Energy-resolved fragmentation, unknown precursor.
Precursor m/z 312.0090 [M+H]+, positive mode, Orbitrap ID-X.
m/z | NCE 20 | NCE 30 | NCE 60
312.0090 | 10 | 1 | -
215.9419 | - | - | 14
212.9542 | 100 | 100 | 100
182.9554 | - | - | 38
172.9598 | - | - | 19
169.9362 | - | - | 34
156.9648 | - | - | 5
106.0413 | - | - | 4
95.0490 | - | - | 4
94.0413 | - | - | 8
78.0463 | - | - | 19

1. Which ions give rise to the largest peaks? 212.9542 C8H6BrO2+, 172.9598 C6H6BrO+, 169.9362 C6H3BrO+, 78.0463 C6H6+
2. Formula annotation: C10H10BrN5O2
3. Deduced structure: COc1ccc(Br)cc1C(=O)Nc1nnn(C)n1
